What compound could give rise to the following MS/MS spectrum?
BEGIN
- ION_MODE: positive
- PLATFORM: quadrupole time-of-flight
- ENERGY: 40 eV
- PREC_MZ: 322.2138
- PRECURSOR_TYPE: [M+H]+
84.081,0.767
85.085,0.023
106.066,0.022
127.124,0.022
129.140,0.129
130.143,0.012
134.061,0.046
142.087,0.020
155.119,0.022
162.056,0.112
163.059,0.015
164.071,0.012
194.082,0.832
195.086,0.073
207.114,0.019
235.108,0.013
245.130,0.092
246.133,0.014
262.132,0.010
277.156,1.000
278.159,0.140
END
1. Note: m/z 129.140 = C7H17N2+
2. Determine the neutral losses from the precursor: C2H7N (dimethylamine or ethylamine) to 277.156
3. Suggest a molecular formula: C17H27N3O3
4. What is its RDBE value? 6
5. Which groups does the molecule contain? ester; amide; methoxy; tertiary amine; pyrrolidine
6. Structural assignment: CCc1[nH]c(C(=O)N2CCCC2CN(C)C)c(C)c1C(=O)OC
7. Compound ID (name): methyl 5-{2-[(dimethylamino)methyl]pyrrolidine-1-carbonyl}-2-ethyl-4-methyl-1H-pyrrole-3-carboxylate
